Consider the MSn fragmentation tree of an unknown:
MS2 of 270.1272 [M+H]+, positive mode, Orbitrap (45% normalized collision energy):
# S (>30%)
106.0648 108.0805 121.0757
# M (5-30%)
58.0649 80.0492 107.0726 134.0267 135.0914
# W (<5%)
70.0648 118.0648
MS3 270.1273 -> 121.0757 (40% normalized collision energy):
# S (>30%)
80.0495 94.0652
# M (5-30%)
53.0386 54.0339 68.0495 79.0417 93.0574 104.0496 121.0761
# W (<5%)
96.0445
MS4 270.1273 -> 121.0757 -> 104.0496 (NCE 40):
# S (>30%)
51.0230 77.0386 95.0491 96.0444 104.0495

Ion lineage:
C12H20N3O2S+ -(C5H11NO2S)-> C7H9N2+ -(H3N)-> C7H6N+
FORMULA: C12H19N3O2S
SMILES: C1CCN(S(=O)(=O)N(C)C(C)c2cccnc2)C1
